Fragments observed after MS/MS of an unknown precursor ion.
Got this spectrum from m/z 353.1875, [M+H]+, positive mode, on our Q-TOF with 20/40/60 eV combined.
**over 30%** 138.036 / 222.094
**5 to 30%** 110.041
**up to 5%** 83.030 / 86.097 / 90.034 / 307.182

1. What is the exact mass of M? 352.1798
2. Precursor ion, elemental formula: C18H26FN2O4+
3. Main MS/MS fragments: 222.094 C12H13FNO2+; 138.036 C7H5FNO+; 110.041 C6H5FN+
4. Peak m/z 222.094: C12H13FNO2+
5. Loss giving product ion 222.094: C6H13NO2
6. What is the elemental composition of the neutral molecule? C18H25FN2O4
7. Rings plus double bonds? 7
8. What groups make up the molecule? carboxylic acid; amide; benzene ring; aryl fluoride
9. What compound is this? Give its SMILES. CCC(C)C(NC(=O)c1ccc(NC(=O)CC(C)C)c(F)c1)C(=O)O
10. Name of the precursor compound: (2S,3S)-2-{[3-fluoro-4-(3-methylbutanamido)phenyl]formamido}-3-methylpentanoic acid
